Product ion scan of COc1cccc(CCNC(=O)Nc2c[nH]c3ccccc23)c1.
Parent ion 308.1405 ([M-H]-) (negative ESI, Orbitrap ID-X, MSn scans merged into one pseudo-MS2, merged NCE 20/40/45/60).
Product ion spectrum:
	41.9982 | 3 (CNO-)
	102.0349 | 3
	119.0502 | 3 (C8H7O-)
	131.0610 | 93 (C8H7N2-)
	157.0406 | 3 (C9H5N2O-)
	162.0561 | 5 (C9H8NO2-)
	174.0672 | 5 (C9H8N3O-)
	308.1415 | 100 (C18H18N3O2-)
